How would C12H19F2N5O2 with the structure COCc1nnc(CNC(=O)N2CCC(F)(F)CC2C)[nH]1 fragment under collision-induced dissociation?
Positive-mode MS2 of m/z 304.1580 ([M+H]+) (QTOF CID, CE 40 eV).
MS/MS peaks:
ProductMz|intensity|Ion
77.0392|12|
79.0547|27|C6H7+
81.0451|4|C4H5N2+
90.0361|3|
98.0607|9|C5H8NO+
99.0611|55|C6H8F+
100.0572|9|C5H7FN+
113.0402|6|
116.0876|32|C6H11FN+
126.0665|33|C5H8N3O+
136.0935|22|C6H12F2N+
137.0463|100|C5H5N4O+
142.0668|49|C7H9FNO+
155.0567|6|C5H7N4O2+
162.0732|14|C7H10F2NO+
169.0712|10|
Collision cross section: 170.9
